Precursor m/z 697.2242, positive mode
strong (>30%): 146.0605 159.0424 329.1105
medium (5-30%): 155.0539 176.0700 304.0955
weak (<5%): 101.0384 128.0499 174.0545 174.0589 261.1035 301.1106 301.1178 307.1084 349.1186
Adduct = [2M+H]+
Formula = C18H15F3N2O2
Fragments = 176.0700 C10H10NO2+, 174.0545 C10H8NO2+, 146.0605 C9H8NO+, 128.0499 C9H6N+
Smiles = O=C1CC(C(=O)NCc2ccc(C(F)(F)F)cc2)c2ccccc2N1
Instrument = Bruker timsTOF Pro 2
Collision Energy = 60 eV
Ccs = 237.2
